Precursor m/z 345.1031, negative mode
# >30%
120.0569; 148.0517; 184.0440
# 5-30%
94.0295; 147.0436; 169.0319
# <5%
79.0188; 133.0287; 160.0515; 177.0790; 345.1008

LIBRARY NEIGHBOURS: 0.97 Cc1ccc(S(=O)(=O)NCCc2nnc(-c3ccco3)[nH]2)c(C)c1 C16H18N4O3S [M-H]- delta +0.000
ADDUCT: [M-H]-
NEUTRAL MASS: 346.1100
FORMULA: C16H18N4O3S
SMILES: Cc1ccc(C)c(S(=O)(=O)NCCc2nnc(-c3ccco3)[nH]2)c1
INSTRUMENT: Bruker timsTOF Pro 2
COLLISION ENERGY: 40 eV
CCS: 177.9
